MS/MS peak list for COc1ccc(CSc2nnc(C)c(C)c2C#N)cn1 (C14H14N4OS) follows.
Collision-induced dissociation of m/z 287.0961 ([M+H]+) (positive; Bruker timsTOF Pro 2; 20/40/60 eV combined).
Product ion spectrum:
287.0964	554	C14H15N4OS+
254.1163	84
253.1085	62
154.0329	629	C7H8NOS+
139.0094	135
134.0723	174	C7H8N3+
122.0609	999	C7H8NO+
122.0066	78	C6H4NS+
111.0146	89	C5H5NS+
110.0066	82	C5H4NS+
108.0453	383	C6H6NO+
94.0665	62	C6H8N+
